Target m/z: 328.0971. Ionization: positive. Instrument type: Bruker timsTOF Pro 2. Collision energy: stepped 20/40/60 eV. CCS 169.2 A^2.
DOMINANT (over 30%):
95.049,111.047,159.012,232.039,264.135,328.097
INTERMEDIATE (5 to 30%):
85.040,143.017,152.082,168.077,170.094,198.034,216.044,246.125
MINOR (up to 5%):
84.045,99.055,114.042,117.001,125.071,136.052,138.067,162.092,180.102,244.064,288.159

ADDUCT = [M+H]+
FORMULA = C13H17N3O5S
SMILES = Cc1cc(S(=O)(=O)N2CCOC(c3nnc(C)o3)C2)c(C)o1
